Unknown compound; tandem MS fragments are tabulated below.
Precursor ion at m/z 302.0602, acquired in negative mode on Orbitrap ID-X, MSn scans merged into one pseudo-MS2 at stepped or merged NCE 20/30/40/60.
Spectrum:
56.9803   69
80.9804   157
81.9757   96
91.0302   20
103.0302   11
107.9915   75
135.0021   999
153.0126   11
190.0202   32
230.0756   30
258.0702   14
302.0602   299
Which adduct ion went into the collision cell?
[M-H]-
Which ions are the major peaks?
190.0202 C9H6N2OS-, 135.0021 C6H3N2S-
What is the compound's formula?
C14H13N3O3S
Sum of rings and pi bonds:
10
Structural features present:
carboxylic acid; amide; pyrrolidine; thiophene; pyrimidine
Assigned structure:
C(=O)(O)C1CC2CCC1N2C(=O)c1ncnc2ccsc12
